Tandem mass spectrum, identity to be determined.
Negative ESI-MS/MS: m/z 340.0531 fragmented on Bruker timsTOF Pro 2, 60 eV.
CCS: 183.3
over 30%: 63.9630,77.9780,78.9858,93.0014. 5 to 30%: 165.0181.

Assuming [M-H]-, what neutral mass results? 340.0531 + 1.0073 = 341.0604 Da.
Accurate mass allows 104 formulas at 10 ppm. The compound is C14H16ClN3O3S (+0.8 ppm, 8 rings plus double bonds).
Which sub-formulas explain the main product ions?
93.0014 C2H5O2S-, loss of C12H10ClN3O
78.9858 CH3O2S-, loss of C13H12ClN3O
77.9780 CH2O2S-, loss of C13H13ClN3O
63.9630 O2S-, loss of C14H15ClN3O
The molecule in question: 1-(4-chlorophenyl)-N-(2-methanesulfonylethyl)-3-methyl-1H-pyrazole-4-carboxamide (C14H16ClN3O3S), SMILES Cc1nn(-c2ccc(Cl)cc2)cc1C(=O)NCCS(C)(=O)=O.
